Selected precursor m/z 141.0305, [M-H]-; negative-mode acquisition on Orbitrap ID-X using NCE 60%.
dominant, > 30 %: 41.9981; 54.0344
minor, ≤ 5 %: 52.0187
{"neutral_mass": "142.0378", "formula": "C5H6N2O3", "fragments": "41.9981 CNO-", "smiles": "Cn1c(C(=O)O)c[nH]c1=O"}
